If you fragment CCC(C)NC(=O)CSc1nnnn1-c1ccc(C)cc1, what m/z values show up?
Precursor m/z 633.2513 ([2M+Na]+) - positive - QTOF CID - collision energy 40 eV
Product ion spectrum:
# HIGH
169.053, 300.115, 94.063
CCS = 258.5
